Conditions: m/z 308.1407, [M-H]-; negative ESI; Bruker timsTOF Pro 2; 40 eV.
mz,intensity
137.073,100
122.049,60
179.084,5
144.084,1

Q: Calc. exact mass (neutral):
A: 309.1477
Q: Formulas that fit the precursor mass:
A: C18H19N3O2 (+0.8 ppm), C11H19N9S (-1.4 ppm), C12H25Cl2N5 (-2.3 ppm), C11H24FN5S2 (+7.3 ppm); 26 CHNOPSFCl formulas within 10 ppm
Q: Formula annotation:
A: C18H19N3O2
Q: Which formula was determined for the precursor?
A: C18H18N3O2-
Q: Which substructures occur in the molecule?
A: amide, benzene ring, pyridine, indole
Q: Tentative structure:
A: Cc1cc(=O)n(C)cc1NC(=O)CCc1c[nH]c2ccccc12
Q: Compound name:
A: N-(1,4-dimethyl-6-oxo-1,6-dihydropyridin-3-yl)-3-(1H-indol-3-yl)propanamide
